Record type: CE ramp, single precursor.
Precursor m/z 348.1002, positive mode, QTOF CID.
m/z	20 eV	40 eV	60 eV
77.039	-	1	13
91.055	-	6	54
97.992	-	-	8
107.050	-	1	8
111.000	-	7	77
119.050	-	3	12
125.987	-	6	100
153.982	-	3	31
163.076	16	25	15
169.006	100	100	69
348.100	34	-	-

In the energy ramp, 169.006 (C8H6ClO2+) starts as the base peak and 125.987 (C6H3ClO+) ends as it.
1. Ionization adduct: [M+H]+
2. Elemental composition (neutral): C18H18ClNO4
3. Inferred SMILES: COc1ccc(Cl)cc1C(=O)NCCc1ccc2c(c1)OCCO2
